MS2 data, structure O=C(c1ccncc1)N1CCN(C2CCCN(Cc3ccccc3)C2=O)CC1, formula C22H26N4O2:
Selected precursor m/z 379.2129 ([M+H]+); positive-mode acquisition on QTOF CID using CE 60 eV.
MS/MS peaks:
78.0338   25
91.0546   100
106.0293   61
123.0921   6
138.1156   6
149.0714   6
160.1125   7
175.0871   40
